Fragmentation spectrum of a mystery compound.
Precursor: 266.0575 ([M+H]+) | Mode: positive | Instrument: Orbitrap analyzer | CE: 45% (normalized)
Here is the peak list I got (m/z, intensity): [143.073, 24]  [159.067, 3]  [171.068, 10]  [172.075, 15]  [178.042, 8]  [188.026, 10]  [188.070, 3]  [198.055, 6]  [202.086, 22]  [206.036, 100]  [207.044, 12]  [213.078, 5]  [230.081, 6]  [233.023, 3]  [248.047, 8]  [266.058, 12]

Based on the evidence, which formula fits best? C13H12ClNO3. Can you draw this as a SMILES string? COC(=O)C(O)c1c(C)nc2ccccc2c1Cl.
